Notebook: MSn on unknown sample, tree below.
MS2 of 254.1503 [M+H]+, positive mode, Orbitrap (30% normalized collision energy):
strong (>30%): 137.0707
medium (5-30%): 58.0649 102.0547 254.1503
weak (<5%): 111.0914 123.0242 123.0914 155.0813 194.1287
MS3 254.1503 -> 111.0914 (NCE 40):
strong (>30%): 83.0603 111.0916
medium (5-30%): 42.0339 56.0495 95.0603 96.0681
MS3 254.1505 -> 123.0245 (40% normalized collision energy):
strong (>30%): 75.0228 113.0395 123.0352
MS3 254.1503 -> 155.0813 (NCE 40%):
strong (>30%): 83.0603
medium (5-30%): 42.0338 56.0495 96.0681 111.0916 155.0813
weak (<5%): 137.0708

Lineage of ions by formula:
C12H20N3O3+ -(C6H9NO3)-> C6H11N2+
1. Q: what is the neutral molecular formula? C12H19N3O3
2. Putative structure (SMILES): CCc1cc(C(=O)N(CC)CCC(=O)O)n(C)n1
